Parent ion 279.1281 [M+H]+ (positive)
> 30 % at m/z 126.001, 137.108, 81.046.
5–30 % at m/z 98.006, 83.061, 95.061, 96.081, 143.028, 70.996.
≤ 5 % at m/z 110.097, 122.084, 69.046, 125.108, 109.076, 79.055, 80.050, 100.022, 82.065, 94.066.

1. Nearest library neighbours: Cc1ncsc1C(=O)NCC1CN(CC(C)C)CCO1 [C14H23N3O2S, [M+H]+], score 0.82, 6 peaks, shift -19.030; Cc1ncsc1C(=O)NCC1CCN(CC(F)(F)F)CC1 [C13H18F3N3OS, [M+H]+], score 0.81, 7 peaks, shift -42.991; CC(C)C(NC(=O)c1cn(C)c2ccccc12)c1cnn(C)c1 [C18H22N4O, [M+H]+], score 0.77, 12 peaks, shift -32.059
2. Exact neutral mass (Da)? 278.1201
3. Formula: C13H18N4OS
4. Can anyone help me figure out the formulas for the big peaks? 137.108 C8H13N2+; 126.001 C5H4NOS+; 98.006 C4H4NS+; 83.061 C4H7N2+; 81.046 C4H5N2+
5. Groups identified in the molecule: amide, imidazole, thiazole
6. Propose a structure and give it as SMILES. Cc1ncsc1C(=O)NCc1nccn1CC(C)C
7. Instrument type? Bruker timsTOF Pro 2
8. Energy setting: 40 eV
9. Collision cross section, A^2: 166.7
